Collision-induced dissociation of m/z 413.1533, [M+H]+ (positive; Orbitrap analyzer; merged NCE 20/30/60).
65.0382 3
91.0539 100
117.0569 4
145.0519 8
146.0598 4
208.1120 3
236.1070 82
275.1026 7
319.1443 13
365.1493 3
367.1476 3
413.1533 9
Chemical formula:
C22H24N2O4S
What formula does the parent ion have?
C22H25N2O4S+
Main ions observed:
319.1443 C20H19N2O2+, 275.1026 C14H15N2O4+, 236.1070 C16H14NO+, 145.0519 C9H7NO+, 91.0539 C7H7+
Key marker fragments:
91.0539 = benzyl/tropylium
Elucidated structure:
C(CC(NC(=O)Cn1ccc2cc(OCc3ccccc3)ccc21)C(=O)O)SC
